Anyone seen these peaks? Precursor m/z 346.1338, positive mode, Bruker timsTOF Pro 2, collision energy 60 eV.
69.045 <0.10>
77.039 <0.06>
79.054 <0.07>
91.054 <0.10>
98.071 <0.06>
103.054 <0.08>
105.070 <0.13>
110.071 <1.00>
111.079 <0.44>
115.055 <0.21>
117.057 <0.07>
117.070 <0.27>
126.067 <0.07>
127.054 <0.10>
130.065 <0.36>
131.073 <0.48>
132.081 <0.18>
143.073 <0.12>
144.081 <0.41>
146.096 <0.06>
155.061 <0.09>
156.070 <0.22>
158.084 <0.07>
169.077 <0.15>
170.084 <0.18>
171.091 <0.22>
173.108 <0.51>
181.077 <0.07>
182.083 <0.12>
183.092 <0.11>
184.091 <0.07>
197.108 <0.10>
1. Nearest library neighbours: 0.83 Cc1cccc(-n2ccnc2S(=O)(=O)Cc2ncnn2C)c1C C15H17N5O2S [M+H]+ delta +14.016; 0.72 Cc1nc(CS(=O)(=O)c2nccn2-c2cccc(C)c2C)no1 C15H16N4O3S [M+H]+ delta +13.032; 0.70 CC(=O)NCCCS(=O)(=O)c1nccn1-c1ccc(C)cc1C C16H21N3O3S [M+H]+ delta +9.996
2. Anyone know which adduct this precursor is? [M+H]+
3. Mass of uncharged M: 345.1259
4. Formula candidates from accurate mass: C16H19N5O2S (+1.7 ppm), C13H26ClFNO4P (-2.0 ppm), C13H23ClF3N3S (+3.5 ppm); 67 CHNOPSFCl formulas within 10 ppm
5. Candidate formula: C16H19N5O2S
6. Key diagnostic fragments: 77.039 = phenyl
7. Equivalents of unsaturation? 10
8. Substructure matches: sulfone; benzene ring; imidazole
9. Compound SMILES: Cc1ccc(C)c(-n2ccnc2S(=O)(=O)Cc2nnc(C)n2C)c1
